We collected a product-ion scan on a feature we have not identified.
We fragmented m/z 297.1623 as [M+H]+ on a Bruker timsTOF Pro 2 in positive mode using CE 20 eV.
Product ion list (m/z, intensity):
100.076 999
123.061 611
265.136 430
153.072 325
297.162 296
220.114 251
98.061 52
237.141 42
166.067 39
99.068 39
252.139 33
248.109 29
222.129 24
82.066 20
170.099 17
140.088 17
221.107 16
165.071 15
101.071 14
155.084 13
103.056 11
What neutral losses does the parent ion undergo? CH4O (methanol) to 265.136. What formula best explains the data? C15H21FN2O3. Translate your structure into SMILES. COCc1cc(CNC(=O)C2NCCOC2C)ccc1F.
